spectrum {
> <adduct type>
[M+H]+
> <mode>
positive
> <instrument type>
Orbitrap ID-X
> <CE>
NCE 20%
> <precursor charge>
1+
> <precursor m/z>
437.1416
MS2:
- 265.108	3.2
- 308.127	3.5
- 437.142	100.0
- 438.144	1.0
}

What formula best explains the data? C23H18F2N4O3. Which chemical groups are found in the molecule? amide, benzene ring, pyrazole, pyrimidine, aryl fluoride. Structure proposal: O=C(COc1ccc(F)c(F)c1)N1CCc2c(nc3cc(-c4ccccc4)[nH]n3c2=O)C1.
